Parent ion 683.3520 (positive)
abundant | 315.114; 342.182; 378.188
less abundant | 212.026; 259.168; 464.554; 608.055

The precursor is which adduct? [2M+H]+. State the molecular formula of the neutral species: C19H23N3O3. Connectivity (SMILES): C1(C)c2cccc(C(=O)N3CCCC3c3noc(CC)n3)c2OC1C. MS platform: Bruker timsTOF Pro 2. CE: 20 eV. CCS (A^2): 248.7.
